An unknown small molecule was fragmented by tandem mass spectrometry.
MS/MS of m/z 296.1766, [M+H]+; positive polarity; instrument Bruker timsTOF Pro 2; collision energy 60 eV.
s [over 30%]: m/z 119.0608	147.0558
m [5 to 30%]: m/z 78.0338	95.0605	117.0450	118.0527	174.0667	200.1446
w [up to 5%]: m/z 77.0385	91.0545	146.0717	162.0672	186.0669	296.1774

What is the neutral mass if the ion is [M+H]+? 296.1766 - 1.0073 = 295.1693 Da.
14 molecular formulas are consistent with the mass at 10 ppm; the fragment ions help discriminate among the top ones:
C15H22FN3O2 -1.0 ppm, 96%
C10H23ClFN7 +1.9 ppm, 41%
C18H21N3O +2.9 ppm, 100%
C11H18FN9 +8.1 ppm, 72%
C15H25N3OS -8.5 ppm, 96%
The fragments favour C18H21N3O (+2.9 ppm; RDBE 10).
Product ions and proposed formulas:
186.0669 C10H8N3O+, loss of C8H14
174.0667 C9H8N3O+, loss of C9H14
162.0672 C8H8N3O+, loss of C10H14
147.0558 C8H7N2O+, loss of C10H15N
119.0608 C7H7N2+, loss of C11H15NO
118.0527 C7H6N2+, loss of C11H16NO
117.0450 C7H5N2+, loss of C11H17NO
The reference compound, C12(C)CN(C(=O)c3ccc4nccn4c3)CC1C1CCC2C1, has the formula C18H21N3O.
